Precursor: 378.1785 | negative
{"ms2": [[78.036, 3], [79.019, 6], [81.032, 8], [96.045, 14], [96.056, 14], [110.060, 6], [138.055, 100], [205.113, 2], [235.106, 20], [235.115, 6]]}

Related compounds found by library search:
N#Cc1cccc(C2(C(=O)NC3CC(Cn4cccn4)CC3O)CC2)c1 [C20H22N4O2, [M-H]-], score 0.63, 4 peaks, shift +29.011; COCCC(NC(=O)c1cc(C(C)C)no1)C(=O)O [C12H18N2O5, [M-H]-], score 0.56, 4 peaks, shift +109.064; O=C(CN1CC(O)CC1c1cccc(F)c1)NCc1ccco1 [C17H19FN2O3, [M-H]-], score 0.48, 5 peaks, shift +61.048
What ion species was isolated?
[M+HCOO]-
Calc. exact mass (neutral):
333.1801
What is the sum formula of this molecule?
C16H23N5O3
Annotate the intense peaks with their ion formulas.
138.055 C7H8NO2-; 96.056 C4H6N3-; 96.045 C5H6NO-
Functional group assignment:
amide; alcohol; tertiary amine; piperidine; furan
Candidate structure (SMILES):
Cn1cnnc1CC1(O)CCCN(CC(=O)NCc2ccco2)C1
Instrument:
Bruker timsTOF Pro 2
Collision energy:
40 eV
Collision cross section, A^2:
187.8
